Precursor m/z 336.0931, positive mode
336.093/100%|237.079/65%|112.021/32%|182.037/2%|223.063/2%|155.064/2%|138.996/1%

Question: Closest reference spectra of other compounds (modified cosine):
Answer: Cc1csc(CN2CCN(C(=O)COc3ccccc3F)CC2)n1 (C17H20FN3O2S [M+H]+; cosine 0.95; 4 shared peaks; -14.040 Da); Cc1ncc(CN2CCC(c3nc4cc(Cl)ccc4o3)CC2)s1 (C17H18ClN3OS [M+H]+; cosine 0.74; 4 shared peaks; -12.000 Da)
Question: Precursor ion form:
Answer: [M+H]+
Question: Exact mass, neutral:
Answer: 335.0859
Question: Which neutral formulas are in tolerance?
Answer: C16H18ClN3OS (-0.3 ppm), C8H20Cl2FN7S (-1.1 ppm), C13H19ClFN3O2S (-3.7 ppm), C14H17N5OS2 (-4.9 ppm); 35 CHNOPSFCl formulas within 5 ppm
Question: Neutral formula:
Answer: C16H18ClN3OS
Question: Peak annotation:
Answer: 237.079 C12H14ClN2O+; 112.021 C5H6NS+
Question: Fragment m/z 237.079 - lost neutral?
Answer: C4H5NS
Question: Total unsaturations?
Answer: 9
Question: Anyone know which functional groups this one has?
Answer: amide, tertiary amine, benzene ring, piperazine, thiazole, aryl chloride
Question: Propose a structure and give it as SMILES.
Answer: Cc1csc(CN2CCN(C(=O)c3cccc(Cl)c3)CC2)n1
Question: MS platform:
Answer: Orbitrap ID-X
Question: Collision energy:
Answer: NCE 20%
